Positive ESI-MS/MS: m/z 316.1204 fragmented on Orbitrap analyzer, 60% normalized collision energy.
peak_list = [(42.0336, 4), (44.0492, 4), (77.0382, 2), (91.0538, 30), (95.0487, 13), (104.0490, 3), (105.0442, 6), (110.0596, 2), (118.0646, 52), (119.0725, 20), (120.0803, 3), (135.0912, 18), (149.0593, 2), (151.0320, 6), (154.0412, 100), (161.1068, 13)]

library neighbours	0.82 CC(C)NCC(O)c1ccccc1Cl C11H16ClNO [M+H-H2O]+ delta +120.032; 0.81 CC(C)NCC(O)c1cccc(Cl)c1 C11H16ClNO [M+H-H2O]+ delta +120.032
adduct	[M+H]+
formula	C17H18ClN3O
smiles	CC(=NNC(=O)C(C)Nc1cccc(Cl)c1)c1ccccc1
